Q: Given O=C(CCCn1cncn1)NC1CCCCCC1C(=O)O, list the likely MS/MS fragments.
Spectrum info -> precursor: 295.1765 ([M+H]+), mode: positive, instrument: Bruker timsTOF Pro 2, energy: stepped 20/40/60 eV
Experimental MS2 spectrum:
86.0612 [9] C4H8NO+, 95.0865 [23] C7H11+, 112.0403 [9] C5H6NO2+, 123.0814 [7] C8H11O+, 137.0832 [3] C6H9N4+, 141.0918 [2] C8H13O2+,
208.1342 [9] C12H18NO2+, 226.1448 [100] C12H20NO3+, 277.1667 [2] C14H21N4O2+, 295.1773 [4] C14H23N4O3+
Collision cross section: 166.9
